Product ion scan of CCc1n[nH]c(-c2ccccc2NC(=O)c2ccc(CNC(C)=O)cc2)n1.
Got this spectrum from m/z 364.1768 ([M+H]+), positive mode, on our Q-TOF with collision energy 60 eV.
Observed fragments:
77.0391:19 79.0548:29 89.0390:70 91.0547:3 105.0342:23 106.0659:100 107.0496:7 116.0501:18 134.0610:64 148.0765:12 176.0715:39
